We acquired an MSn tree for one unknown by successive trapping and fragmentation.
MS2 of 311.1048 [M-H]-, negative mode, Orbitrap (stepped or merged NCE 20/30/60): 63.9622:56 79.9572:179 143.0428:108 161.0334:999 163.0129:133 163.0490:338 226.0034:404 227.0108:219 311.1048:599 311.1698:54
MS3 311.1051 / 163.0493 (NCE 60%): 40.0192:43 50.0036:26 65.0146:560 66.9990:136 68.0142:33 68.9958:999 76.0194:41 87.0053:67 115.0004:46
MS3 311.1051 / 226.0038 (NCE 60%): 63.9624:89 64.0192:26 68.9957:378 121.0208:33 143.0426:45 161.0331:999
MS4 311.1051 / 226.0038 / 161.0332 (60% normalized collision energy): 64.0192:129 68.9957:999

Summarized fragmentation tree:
C12H18F3N2O2S-, minus C6H12O2S gives C6H6F3N2-
C12H18F3N2O2S-, minus C6H13 gives C6H5F3N2O2S-, minus HO2S gives C6H4F3N2-
formula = C12H19F3N2O2S
smiles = CC(C)C(C)(C)S(=O)(=O)Cc1cc(C(F)(F)F)nn1C
